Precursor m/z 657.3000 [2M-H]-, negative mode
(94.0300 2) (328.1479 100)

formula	C18H20FN3O2
groups	amide; aniline nitrogen; benzene ring; pyridine; piperidine; aryl fluoride
smiles	Cc1cc(F)ccc1N1CCCC(NC(=O)c2ccc(O)nc2)C1
instrument	Bruker timsTOF Pro 2
collision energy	stepped 20/40/60 eV
ccs	265.7
